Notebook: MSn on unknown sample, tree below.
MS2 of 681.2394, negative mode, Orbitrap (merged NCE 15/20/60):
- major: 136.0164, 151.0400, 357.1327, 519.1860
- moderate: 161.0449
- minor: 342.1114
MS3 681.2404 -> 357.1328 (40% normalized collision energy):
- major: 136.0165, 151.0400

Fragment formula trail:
C32H41O16- -(C12H20O10)-> C20H21O6-
- Name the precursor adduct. [M-H]-
- Provide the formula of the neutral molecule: C32H42O16
- Proposed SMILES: COc1cc(C2OCC3C(c4ccc(OC5OC(CO)C(O)C(O)C5O)c(OC)c4)OCC23)ccc1OC1OC(CO)C(O)C(O)C1O
- Best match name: Pinoresinol diglucoside
- Occurrence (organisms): Eucommia ulmoides, Sedum sarmentosum, Eleutherococcus senticosus
